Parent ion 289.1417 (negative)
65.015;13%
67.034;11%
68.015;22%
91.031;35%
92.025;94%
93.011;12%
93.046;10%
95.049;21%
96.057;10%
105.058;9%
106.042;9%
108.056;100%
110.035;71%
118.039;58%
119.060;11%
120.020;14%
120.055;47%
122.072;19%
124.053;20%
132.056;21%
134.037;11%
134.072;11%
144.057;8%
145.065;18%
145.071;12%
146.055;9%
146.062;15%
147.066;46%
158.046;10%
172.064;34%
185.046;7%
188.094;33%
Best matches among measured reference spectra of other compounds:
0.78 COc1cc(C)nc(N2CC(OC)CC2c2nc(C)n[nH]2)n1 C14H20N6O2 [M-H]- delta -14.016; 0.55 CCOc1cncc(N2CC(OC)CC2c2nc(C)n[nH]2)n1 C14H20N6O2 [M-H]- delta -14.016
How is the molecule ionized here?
[M-H]-
Which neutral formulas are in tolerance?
C13H18N6O2 (-0.5 ppm), C10H19FN6O3 (-4.4 ppm), C13H23FN2O2S (+8.8 ppm); 23 CHNOPSFCl formulas within 10 ppm
Identify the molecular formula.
C13H18N6O2
Peak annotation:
120.055 C6H6N3-, 118.039 C6H4N3-, 110.035 C4H4N3O-, 108.056 C5H6N3-, 92.025 C4H2N3-
SMILES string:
C1C(OC)CC(c2nc(C)n[nH]2)N1c1nccc(OC)n1
MS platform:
Bruker timsTOF Pro 2
Collision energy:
60 eV
CCS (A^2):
169.0
